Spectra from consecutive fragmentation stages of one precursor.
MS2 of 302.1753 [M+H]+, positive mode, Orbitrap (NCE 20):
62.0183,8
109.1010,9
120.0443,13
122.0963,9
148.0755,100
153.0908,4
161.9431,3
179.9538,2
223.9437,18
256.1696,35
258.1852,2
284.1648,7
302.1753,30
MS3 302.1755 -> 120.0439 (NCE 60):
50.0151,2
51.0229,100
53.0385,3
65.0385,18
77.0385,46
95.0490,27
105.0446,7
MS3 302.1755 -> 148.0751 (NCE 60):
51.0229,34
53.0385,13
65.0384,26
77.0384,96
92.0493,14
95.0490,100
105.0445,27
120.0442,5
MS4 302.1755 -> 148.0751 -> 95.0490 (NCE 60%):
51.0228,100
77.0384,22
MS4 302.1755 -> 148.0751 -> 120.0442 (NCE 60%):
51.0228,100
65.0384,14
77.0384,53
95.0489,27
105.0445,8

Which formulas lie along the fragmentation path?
C18H24NO3+ -(C11H18O2)-> C7H6NO+
C18H24NO3+ -(C9H14O2)-> C9H10NO+ -(C3H3N)-> C6H7O+
C18H24NO3+ -(C9H14O2)-> C9H10NO+ -(C2H4)-> C7H6NO+
- Which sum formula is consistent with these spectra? C18H23NO3
- Which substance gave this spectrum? N-ethyl-4,7,7-trimethyl-3-oxo-N-phenyl-2-oxabicyclo[2.2.1]heptane-1-carboxamide
- Top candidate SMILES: CCN(C(=O)C12CCC(C)(C(=O)O1)C2(C)C)c1ccccc1
